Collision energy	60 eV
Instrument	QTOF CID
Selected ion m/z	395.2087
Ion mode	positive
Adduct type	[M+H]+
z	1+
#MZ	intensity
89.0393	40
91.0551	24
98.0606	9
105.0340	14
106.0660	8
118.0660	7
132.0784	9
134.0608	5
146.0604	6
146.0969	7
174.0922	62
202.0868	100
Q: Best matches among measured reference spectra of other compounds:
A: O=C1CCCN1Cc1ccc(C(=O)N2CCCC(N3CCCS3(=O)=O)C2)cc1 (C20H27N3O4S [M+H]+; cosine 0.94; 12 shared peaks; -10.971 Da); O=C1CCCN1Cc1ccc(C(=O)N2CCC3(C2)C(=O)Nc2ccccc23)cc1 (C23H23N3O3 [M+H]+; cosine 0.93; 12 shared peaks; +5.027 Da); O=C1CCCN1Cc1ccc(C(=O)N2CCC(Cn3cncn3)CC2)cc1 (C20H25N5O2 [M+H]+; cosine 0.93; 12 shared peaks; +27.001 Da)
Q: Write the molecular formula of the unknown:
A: C22H26N4O3
Q: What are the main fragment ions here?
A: 202.0868 C12H12NO2+, 174.0922 C11H12NO+, 105.0340 C7H5O+, 91.0551 C7H7+, 89.0393 C7H5+
Q: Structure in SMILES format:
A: c1ccc(N2CCOCC2)nc1CNC(=O)c1ccc(CN2CCCC2=O)cc1
